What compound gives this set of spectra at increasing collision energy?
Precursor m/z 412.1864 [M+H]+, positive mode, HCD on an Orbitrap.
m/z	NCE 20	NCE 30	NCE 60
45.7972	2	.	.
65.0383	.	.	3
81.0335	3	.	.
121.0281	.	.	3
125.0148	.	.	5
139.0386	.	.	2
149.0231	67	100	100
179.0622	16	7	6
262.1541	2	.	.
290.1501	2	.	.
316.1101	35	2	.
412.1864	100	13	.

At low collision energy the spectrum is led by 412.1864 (C22H26N3O5+); at high energy, 149.0231 (C8H5O3+) takes over.
{"fragments": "149.0231 C8H5O3+", "formula": "C22H25N3O5", "name": "1-(2H-1,3-BENZODIOXOLE-5-CARBONYL)-4-[5-METHYL-4-(PYRROLIDINE-1-CARBONYL)-1,3-OXAZOL-2-YL]PIPERIDINE", "smiles": "Cc1oc(C2CCN(C(=O)c3ccc4c(c3)OCO4)CC2)nc1C(=O)N1CCCC1"}
